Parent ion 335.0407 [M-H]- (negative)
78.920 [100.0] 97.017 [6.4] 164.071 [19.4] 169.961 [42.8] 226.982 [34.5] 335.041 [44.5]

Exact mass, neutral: 336.0473. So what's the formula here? C15H17BrN2O2. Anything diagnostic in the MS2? 78.920 = bromide. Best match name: N-{[(2-bromophenyl)carbamoyl]methyl}-2-(cyclopent-2-en-1-yl)acetamide. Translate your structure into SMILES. c1(NC(=O)CNC(=O)CC2C=CCC2)ccccc1Br. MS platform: Bruker timsTOF Pro 2. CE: stepped 20/40/60 eV. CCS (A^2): 171.7.
